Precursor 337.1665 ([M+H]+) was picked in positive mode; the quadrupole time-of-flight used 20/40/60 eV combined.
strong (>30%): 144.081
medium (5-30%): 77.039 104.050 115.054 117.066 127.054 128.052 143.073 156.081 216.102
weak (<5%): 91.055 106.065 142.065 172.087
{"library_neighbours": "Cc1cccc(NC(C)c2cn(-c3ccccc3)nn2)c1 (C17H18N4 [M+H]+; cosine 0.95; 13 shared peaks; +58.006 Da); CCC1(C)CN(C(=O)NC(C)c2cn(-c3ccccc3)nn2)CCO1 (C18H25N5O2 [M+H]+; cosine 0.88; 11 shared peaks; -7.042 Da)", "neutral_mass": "336.1586", "candidate_formulas": "C19H20N4O2 (+1.8 ppm), C14H26FN2O4P (-6.5 ppm), C16H24N4O2S (-8.3 ppm); 44 CHNOPSFCl formulas within 10 ppm", "formula": "C19H20N4O2", "diagnostic_ions": "91.055 = benzyl/tropylium; 77.039 = phenyl", "groups": "ester, methoxy, aniline nitrogen, benzene ring", "smiles": "COC(=O)Cc1cccc(NC(C)c2cn(-c3ccccc3)nn2)c1"}
